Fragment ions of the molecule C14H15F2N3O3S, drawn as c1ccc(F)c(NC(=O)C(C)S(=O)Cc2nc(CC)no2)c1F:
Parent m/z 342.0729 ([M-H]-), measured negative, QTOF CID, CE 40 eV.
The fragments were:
Abundant [> 30 %]: 128.0322
Less abundant [5–30 %]: 95.0257,110.0492,157.0086
Low abundance [≤ 5 %]: 88.0200,163.0442,164.0510
CCS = 178.6
